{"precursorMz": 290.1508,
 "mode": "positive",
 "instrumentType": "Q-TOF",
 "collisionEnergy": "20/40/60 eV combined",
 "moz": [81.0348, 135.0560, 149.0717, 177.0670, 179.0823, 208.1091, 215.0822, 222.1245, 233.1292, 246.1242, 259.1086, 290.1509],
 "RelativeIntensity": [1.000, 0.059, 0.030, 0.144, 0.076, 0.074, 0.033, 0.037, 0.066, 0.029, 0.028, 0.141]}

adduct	[M+H]+
precursor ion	C15H20N3O3+
formula	C15H19N3O3
rdbe	8
groups	amide, furan, pyrazole
smiles	CC1Cc2c(C(=O)N(C)Cc3ccoc3)n[nH]c2C(C)O1
name	rac-(5R,7S)-N-[(furan-3-yl)methyl]-N,5,7-trimethyl-1H,4H,5H,7H-pyrano[3,4-c]pyrazole-3-carboxamide
